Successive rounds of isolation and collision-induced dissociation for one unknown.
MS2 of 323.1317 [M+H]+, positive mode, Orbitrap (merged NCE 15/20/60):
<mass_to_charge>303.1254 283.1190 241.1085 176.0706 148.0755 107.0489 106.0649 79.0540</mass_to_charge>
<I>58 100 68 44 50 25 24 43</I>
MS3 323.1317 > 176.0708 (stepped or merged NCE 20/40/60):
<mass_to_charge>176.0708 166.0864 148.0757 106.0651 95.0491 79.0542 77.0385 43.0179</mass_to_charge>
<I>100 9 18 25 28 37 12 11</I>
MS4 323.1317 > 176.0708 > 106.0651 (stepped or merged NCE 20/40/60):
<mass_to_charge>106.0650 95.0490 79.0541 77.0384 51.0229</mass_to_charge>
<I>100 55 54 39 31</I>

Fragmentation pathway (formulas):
C15H17F2N4O2+ -(C5H7F2N3)-> C10H10NO2+ -(C3H2O2)-> C7H8N+
FORMULA: C15H16F2N4O2
SMILES: c1(NC(=O)c2ccc(C)c(NC(C)=O)c2)cnn(C)c1C(F)F
NAME: N-[5-(difluoromethyl)-1-methyl-1H-pyrazol-4-yl]-3-acetamido-4-methylbenzamide
